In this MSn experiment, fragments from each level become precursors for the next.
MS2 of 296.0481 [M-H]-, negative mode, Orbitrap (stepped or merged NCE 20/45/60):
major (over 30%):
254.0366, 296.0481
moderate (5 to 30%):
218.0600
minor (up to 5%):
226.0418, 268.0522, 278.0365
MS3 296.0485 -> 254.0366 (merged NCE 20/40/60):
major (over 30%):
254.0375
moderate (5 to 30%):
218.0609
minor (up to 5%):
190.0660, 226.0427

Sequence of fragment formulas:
C17H11ClNO2- -(C2H2O)-> C15H9ClNO-
- Deduce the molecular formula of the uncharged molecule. C17H12ClNO2
- Structure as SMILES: CC(=O)c1c(-c2ccccc2)c2cc(Cl)ccc2[nH]c1=O
